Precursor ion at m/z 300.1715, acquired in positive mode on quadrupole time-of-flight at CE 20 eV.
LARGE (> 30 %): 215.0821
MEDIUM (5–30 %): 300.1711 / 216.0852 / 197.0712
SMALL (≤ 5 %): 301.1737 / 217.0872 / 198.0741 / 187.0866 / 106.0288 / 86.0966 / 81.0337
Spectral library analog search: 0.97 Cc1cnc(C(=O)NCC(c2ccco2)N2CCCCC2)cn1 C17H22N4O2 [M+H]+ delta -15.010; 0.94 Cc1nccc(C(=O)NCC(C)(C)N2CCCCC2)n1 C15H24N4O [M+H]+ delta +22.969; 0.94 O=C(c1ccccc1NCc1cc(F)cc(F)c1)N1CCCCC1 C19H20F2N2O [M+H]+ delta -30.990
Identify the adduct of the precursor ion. [M+H]+
Which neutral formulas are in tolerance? C12H24F3N3S (-0.3 ppm), C9H23ClFN7O (+1.9 ppm), C17H21N3O2 (+2.8 ppm), C14H25N3O2S (-8.4 ppm), C12H19F2N7 (-9.3 ppm); 21 CHNOPSFCl formulas within 10 ppm
Elemental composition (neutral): C17H21N3O2
Assigned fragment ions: 215.0821 C12H11N2O2+; 197.0712 C12H9N2O+
What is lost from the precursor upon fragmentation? C5H11N (piperidine) to 215.0821
In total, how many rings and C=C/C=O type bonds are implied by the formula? 9
What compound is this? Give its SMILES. O=C(NCC(c1ccco1)N1CCCCC1)c1ccccn1
